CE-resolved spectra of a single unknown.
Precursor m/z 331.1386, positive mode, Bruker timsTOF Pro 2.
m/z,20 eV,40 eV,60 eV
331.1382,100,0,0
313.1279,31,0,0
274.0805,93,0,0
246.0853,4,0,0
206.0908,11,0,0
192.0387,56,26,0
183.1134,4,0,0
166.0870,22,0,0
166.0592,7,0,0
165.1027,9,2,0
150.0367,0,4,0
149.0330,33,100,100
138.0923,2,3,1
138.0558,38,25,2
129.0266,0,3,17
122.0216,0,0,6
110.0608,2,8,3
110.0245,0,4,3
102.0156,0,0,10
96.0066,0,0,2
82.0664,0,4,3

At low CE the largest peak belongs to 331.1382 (C14H18F3N4O2+); by high CE, 149.0330 (C5H4F3N2+) is largest.
Which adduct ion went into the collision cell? [M+H]+
Chemical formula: C14H17F3N4O2
Proposed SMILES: O=C(NCc1nc(C(F)(F)F)c[nH]1)C1(C(=O)NC2CC2)CCC1
Which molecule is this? N1-cyclopropyl-N'1-{[4-(trifluoromethyl)-1H-imidazol-2-yl]methyl}cyclobutane-1,1-dicarboxamide
